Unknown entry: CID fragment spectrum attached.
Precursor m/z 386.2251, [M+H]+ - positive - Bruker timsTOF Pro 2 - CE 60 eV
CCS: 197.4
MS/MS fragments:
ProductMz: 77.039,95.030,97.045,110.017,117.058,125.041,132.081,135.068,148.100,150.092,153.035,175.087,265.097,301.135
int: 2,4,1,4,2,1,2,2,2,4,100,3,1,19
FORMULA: C22H28FN3O2
SMILES: COc1ccc(C(=O)Nc2cc(C)cc(N3CCN(C(C)C)CC3)c2)c(F)c1
